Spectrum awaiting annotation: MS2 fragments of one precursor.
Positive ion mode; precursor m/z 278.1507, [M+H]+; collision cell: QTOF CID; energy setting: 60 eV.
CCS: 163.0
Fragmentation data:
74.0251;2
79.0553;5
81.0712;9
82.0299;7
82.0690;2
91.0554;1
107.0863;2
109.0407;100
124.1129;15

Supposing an [M+H]+ ion, M works out to 278.1507 - 1.0073 = 277.1434 Da.
We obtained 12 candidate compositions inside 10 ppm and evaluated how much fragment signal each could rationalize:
C14H19N3O3 +2.8 ppm, 99%
C12H24NO4P -3.1 ppm, 98%
C13H24ClNO3 -3.8 ppm, 88%
C12H16FN7 -6.1 ppm, 97%
C8H20N7O2P +6.5 ppm, 99%
Candidate C14H19N3O3 preferred (+2.8 ppm, RDBE 7); candidates such as C8H20N7O2P achieve the same coverage only with more heteroatom kinds.
Diagnostic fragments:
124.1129 C8H14N+, loss of C6H6N2O3
109.0407 C5H5N2O+, loss of C9H15NO2
82.0299 C4H4NO+, loss of C10H16N2O2
81.0712 C6H9+, loss of C8H11N3O3
79.0553 C6H7+, loss of C8H13N3O3
Portions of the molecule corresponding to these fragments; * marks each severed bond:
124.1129 *C1CC2CCCCC2N1*
109.0407 *C(=O)c1cn[nH]c1C
81.0712 *C1CCCCC1*
79.0553 *C1CCCCC1*
Record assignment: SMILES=Cc1[nH]ncc1C(=O)N1C(C(=O)O)CC2CCCCC21; formula=C14H19N3O3
